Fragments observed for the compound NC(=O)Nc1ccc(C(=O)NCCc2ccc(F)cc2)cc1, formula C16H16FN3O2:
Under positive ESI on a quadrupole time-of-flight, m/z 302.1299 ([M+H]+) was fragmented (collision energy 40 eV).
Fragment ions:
103.055:100[C8H7+] 123.061:93[C8H8F+] 120.045:69[C7H6NO+] 146.025:45[C8H4NO2+] 77.039:19[C6H5+] 92.050:14[C6H6N+] 163.050:11[C8H7N2O2+] 94.065:8[C6H8N+] 121.029:3 118.029:3[C7H4NO+] 102.047:3 90.034:2[C6H4N+] 137.072:2
